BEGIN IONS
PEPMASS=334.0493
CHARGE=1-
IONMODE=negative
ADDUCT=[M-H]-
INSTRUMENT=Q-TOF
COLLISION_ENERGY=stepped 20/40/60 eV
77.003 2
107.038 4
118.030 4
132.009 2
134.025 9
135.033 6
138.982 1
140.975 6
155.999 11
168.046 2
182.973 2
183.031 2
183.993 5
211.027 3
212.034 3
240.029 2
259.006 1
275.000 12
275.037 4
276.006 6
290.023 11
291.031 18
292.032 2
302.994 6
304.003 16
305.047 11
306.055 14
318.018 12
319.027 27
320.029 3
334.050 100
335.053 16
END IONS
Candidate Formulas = C10H17F3NO4PS (-0.7 ppm), C16H14ClNO5 (+1.6 ppm), C10H14F5N3S2 (+4.9 ppm), C8H15F2N3O7S (-9.9 ppm); 92 CHNOPSFCl formulas within 10 ppm
Formula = C16H14ClNO5
Rdbe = 10
Smiles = COc1cc(C(=O)Nc2ccc3c(c2)OCO3)cc(Cl)c1OC
